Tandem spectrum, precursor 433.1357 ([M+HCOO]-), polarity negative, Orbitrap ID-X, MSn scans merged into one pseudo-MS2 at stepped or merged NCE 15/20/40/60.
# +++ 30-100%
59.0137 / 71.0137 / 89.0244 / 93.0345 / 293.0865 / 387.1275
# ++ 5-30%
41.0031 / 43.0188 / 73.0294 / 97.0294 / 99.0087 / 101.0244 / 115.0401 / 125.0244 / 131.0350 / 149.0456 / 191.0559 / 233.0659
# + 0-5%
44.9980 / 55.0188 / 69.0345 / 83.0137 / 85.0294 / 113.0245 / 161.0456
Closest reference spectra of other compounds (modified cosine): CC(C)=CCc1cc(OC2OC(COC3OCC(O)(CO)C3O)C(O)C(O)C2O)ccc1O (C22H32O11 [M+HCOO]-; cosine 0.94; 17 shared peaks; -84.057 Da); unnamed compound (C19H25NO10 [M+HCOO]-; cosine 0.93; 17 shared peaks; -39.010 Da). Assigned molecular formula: C17H24O10. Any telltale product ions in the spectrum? 59.0137 = acetate or sugar cross-ring ion. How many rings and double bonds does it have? 6. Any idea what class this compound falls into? Carbohydrates and carbohydrate conjugates. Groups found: alcohol, glycoside, benzene ring. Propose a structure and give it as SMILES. OCC1(O)COC(OCC2OC(Oc3ccccc3)C(O)C(O)C2O)C1O.
